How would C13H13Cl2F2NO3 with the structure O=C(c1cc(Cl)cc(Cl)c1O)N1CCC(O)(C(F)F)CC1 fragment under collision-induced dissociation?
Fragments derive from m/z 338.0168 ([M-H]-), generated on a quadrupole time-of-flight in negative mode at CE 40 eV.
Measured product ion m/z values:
strong (>30%): 159.948 [C6H2Cl2O-] 160.957 [C6H3Cl2O-] 203.962 [C7H4Cl2NO2-]
medium (5-30%): 187.943 [C7H2Cl2O2-] 204.947 279.993 [C13H8Cl2NO2-] 298.004 [C13H10Cl2NO3-] 338.018 [C13H12Cl2F2NO3-]
CCS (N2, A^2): 176.6
